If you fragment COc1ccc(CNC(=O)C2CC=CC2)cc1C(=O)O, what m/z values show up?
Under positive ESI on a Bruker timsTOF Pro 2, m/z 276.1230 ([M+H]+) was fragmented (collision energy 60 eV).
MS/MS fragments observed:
77.0398,100% [C6H5+] 89.0408,2% 92.0271,3% [C6H4O+] 105.0344,56% [C7H5O+] 133.0292,76% [C8H5O2+] 165.0562,3% [C9H9O3+]
